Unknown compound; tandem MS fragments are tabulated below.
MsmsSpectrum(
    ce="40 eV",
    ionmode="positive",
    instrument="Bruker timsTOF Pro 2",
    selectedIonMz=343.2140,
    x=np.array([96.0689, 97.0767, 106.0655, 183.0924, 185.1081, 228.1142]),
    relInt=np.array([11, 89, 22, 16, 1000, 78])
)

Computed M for [M+H]+: 343.2140 - 1.0073 = 342.2067
32 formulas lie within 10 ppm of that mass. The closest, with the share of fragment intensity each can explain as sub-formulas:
C16H27FN4O3 0.0 ppm, 100%
C19H26N4O2 +3.4 ppm, 100%
C12H23FN10O +7.9 ppm, 100%
C24H26N2 -8.4 ppm, 94%
Parsimony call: C19H26N4O2 (+3.4 ppm, RDBE 9) beats C16H27FN4O3, which covers the fragments equally but needs more heteroatom kinds.
Working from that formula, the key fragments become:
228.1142 C13H14N3O+, loss of C6H13NO
185.1081 C12H13N2+, loss of C7H14N2O2
97.0767 C5H9N2+, loss of C14H18N2O2
Fragment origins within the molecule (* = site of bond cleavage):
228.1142 *C(=O)NC(Cc1nccn1C)c1ccccc1
185.1081 *C(Cc1nccn1C)c1ccccc1
97.0767 *Cc1nccn1C
The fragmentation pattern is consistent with Cn1ccnc1CC(NC(=O)NC1(CO)CCCC1)c1ccccc1, formula C19H26N4O2.
